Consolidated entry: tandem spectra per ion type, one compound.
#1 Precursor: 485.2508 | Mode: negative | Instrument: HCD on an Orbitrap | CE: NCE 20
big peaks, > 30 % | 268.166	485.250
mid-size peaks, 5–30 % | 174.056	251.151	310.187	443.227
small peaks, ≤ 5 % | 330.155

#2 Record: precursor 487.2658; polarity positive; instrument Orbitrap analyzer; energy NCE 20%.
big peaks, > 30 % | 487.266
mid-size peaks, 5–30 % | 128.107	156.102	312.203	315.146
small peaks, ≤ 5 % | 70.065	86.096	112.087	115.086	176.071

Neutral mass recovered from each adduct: 486.2581 from 485.2508 as [M-H]-, 486.2585 from 487.2658 as [M+H]+.
Molecular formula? C24H34N6O5
Assign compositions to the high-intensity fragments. from the [M+H]+ precursor, 315.146 C16H19N4O3+, 312.203 C14H26N5O3+, 176.071 C10H10NO2+, 156.102 C8H14NO2+, 128.107 C7H14NO+
Identify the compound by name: Ac-Leu-Arg-AMC
Structural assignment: CC(=O)NC(CC(C)C)C(=O)NC(CCCN=C(N)N)C(=O)Nc1ccc2c(C)cc(=O)oc2c1
